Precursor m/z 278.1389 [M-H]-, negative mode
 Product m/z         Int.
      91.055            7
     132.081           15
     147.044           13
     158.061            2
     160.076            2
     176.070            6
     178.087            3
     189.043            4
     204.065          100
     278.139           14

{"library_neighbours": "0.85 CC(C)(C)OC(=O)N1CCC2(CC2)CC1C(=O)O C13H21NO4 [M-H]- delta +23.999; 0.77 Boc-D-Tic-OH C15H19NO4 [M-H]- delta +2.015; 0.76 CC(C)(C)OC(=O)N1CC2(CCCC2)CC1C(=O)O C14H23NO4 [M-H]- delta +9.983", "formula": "C15H21NO4", "fragments": "204.065 C11H10NO3-, 189.043 C10H7NO3-, 176.070 C10H10NO2-, 147.044 C9H7O2-, 132.081 C9H10N-, 91.055 C7H7-", "class": "Organic acids and derivatives / Carboxylic acids and derivatives", "name": "Boc-N-Me-Phe-OH", "smiles": "CN(C(=O)OC(C)(C)C)C(Cc1ccccc1)C(=O)O", "instrument": "Orbitrap ID-X", "collision_energy": "20% (normalized)"}
